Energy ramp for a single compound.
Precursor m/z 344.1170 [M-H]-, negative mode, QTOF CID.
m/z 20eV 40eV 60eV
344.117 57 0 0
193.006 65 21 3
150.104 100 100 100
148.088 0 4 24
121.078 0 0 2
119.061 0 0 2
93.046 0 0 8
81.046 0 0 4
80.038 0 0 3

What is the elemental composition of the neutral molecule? C18H20ClN3O2. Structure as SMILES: O=C(Cc1cc(Cl)cc2c1OCC2)N1CCCC(c2ncc[nH]2)C1. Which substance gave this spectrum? 2-(5-chloro-2,3-dihydro-1-benzofuran-7-yl)-1-[3-(1H-imidazol-2-yl)piperidin-1-yl]ethan-1-one.
